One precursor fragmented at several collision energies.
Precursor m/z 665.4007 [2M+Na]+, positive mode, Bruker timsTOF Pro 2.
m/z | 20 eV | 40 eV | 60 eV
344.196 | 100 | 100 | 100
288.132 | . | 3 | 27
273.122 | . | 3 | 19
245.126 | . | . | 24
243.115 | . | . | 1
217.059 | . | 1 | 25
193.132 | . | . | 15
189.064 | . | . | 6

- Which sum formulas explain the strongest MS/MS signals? 344.196 C17H27N3NaO3+; 288.132 C13H19N3NaO3+; 273.122 C13H18N2NaO3+; 245.126 C12H18N2NaO2+; 217.059 C9H10N2NaO3+; 193.132 C9H18N2NaO+
- Which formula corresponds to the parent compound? C17H27N3O3
- Can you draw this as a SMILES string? CCC(C)c1cc(C(=O)NC(C(=O)N2CCCC2)C(C)C)on1
